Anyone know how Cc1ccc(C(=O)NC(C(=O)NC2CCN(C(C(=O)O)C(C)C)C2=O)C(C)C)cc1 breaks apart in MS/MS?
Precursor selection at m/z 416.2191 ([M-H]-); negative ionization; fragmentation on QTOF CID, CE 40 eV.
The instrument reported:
Dominant (> 30 %) at m/z 216.103 [C13H14NO2-]	233.129 [C13H17N2O2-]	372.229 [C21H30N3O3-].
Intermediate (5–30 %) at m/z 91.056 [C7H7-]	134.062 [C8H8NO-]	190.124 [C12H16NO-]	215.119 [C13H15N2O-]	280.166 [C14H22N3O3-].
CCS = 202.4
